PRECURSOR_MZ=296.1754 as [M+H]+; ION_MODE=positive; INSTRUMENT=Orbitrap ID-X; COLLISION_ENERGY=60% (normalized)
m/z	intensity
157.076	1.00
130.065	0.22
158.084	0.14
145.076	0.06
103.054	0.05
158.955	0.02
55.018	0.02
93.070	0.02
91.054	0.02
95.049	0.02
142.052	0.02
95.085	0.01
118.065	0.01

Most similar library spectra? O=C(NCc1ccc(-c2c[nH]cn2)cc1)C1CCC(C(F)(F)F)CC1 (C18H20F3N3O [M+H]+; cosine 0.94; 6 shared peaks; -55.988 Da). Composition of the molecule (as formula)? C18H21N3O. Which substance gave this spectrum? N-{[4-(1H-imidazol-4-yl)phenyl]methyl}spiro[2.4]heptane-1-carboxamide. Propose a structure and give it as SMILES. O=C(NCc1ccc(-c2cnc[nH]2)cc1)C1CC12CCCC2.
